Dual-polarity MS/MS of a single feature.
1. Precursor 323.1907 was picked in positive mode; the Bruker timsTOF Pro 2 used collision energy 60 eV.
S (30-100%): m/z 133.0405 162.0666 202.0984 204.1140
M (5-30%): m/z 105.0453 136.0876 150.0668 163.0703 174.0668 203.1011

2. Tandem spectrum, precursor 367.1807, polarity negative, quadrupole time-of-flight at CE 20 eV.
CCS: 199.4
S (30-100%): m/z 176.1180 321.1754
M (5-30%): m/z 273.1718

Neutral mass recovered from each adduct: 322.1834 from 323.1907 as [M+H]+; 322.1825 from 367.1807 as [M+HCOO]-.
1. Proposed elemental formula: C16H26N4OS
2. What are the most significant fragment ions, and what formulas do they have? from the [M+H]+ precursor, 204.1140 C11H14N3O+, 202.0984 C11H12N3O+, 162.0666 C8H8N3O+, 133.0405 C7H5N2O+, 105.0453 C6H5N2+
3. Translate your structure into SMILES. CCC(CSC)NC(=O)Nc1ccc(N2CCCC2)nc1C
